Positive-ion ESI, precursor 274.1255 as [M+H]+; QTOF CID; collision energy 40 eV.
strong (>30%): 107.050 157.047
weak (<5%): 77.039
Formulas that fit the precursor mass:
C13H17F2NO3 (+2.1 ppm), C7H20ClN5O4 (-7.9 ppm), C8H20FN3O4S (+8.7 ppm); 19 CHNOPSFCl formulas within 10 ppm
Formula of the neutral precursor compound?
C13H17F2NO3
Which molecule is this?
(3S,4R)-4-({[4-(difluoromethoxy)phenyl]methyl}(methyl)amino)oxolan-3-ol
Structural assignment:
CN(Cc1ccc(OC(F)F)cc1)C1COCC1O
